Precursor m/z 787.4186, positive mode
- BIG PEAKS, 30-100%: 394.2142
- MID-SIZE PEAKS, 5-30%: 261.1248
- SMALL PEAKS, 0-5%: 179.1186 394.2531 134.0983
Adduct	[2M+H]+
Formula	C23H27N3O3
Fragments	394.2142 C23H28N3O3+; 261.1248 C14H17N2O3+
Rdbe	12
Name	N-{4-[(dimethylcarbamoyl)methyl]phenyl}-1-(2-ethylphenyl)-5-oxopyrrolidine-3-carboxamide
Smiles	CCc1ccccc1N1CC(C(=O)Nc2ccc(CC(=O)N(C)C)cc2)CC1=O
Instrument	Bruker timsTOF Pro 2
Collision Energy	40 eV
Ccs	283.4
